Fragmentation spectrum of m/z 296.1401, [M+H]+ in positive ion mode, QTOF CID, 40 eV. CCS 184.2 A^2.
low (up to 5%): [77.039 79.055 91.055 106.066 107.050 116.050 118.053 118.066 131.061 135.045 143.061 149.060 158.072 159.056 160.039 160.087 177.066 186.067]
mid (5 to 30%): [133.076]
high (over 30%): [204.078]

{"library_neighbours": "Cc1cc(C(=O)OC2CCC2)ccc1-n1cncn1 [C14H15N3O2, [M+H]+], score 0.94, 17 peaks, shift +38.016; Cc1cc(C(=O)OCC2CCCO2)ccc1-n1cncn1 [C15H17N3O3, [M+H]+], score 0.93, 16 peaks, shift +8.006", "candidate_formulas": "C9H19ClFN7O (+1.6 ppm), C17H17N3O2 (+2.5 ppm), C15H22NO3P (-3.1 ppm), C11H22ClN3O4 (+10.0 ppm); 23 CHNOPSFCl formulas within 10 ppm", "formula": "C17H17N3O2", "fragments": "204.078 C10H10N3O2+, 160.087 C9H10N3+, 135.045 C8H7O2+, 107.050 C7H7O+", "groups": "ester; benzene ring; alkyne", "name": "1-(prop-2-yn-1-yl)cyclobutyl 3-methyl-4-(1H-1,2,4-triazol-1-yl)benzoate", "smiles": "C#CCC1(OC(=O)c2ccc(-n3cncn3)c(C)c2)CCC1"}
